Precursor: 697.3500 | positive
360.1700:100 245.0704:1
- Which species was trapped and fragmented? [2M+Na]+
- What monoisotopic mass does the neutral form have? 337.1802
- Give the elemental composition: C17H24FN3O3
- Instrument: Bruker timsTOF Pro 2
- Collision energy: 20/40/60 eV combined
- Collision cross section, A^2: 266.4
